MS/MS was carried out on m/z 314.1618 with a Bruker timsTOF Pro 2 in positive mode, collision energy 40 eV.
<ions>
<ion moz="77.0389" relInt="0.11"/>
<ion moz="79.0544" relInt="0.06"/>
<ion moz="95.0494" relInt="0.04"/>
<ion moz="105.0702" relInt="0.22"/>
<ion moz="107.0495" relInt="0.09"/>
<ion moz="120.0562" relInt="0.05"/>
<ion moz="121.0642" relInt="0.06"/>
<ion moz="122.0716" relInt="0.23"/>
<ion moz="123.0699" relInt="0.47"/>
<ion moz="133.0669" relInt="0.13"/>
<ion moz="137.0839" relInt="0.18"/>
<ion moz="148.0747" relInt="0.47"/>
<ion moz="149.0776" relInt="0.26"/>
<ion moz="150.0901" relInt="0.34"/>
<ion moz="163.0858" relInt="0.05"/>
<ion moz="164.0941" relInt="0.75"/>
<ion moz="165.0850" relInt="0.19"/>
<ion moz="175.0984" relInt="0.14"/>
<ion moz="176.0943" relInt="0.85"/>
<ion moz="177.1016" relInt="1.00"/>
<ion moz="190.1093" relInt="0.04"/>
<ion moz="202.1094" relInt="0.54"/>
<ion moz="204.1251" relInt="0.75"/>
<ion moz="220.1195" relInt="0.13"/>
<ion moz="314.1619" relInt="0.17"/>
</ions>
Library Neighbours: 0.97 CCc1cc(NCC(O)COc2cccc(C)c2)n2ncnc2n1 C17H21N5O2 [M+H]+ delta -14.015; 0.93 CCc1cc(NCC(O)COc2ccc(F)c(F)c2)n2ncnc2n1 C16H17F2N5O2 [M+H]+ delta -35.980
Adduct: [M+H]+
Formula: C16H19N5O2
Fragments: 220.1195 C10H14N5O+, 204.1251 C10H14N5+, 202.1094 C10H12N5+, 176.0943 C8H10N5+, 175.0984 C9H11N4+, 164.0941 C7H10N5+, 148.0747 C9H10NO+, 105.0702 C8H9+
Diagnostic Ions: 77.0389 = phenyl
Groups: alcohol; benzene ring; pyrimidine
Smiles: c1(OCC(O)CNc2cc(CC)nc3ncnn23)ccccc1
